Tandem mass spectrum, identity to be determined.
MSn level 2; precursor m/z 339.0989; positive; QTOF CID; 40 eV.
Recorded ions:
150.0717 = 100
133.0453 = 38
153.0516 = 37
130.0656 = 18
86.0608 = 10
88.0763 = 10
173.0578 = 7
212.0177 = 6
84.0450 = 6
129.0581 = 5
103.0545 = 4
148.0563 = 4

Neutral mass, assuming [M+H]+: 339.0989 - 1.0073 = 338.0916 Da.
95 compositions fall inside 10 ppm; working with C13H17F3N2O3S (+1.3 ppm; RDBE 5).
Can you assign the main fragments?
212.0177 C9H7FNO2S+, loss of C4H11F2NO
173.0578 C9H8F3+, loss of C4H10N2O3S
153.0516 C9H7F2+, loss of C4H11FN2O3S
150.0717 C9H9FN+, loss of C4H9F2NO3S
133.0453 C9H6F+, loss of C4H12F2N2O3S
103.0545 C8H7+, loss of C5H11F3N2O3S
88.0763 C4H10NO+, loss of C9H8F3NO2S
86.0608 C4H8NO+, loss of C9H10F3NO2S
84.0450 C4H6NO+, loss of C9H12F3NO2S
Match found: C13H17F3N2O3S / O=S(=O)(NCCc1ccccc1C(F)(F)F)N1CCOCC1
